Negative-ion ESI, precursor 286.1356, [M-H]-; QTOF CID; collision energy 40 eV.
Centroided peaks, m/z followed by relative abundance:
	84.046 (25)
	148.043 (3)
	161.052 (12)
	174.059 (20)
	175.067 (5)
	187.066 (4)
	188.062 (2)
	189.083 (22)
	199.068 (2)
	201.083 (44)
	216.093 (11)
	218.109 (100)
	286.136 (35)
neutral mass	287.1434
precursor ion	C16H17FN3O-
fragments	218.109 C12H13FN3-; 201.083 C12H10FN2-; 84.046 C4H6NO-
formula	C16H18FN3O
rdbe	9
groups	amide; benzene ring; piperidine; imidazole; aryl fluoride
smiles	O=C(C1CC1)N1CCC(c2nc3c(F)cccc3[nH]2)CC1
